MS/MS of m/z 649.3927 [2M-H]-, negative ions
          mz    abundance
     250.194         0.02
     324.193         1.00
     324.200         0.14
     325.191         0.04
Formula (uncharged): C16H27N3O4. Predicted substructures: carboxylic acid, amide, tertiary amine, piperidine, piperazine. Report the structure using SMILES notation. O1CCC(C(=O)O)(N2CCN(CC(=O)N3CCCCC3)CC2)C1. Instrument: Bruker timsTOF Pro 2. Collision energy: 40 eV. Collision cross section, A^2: 250.7.
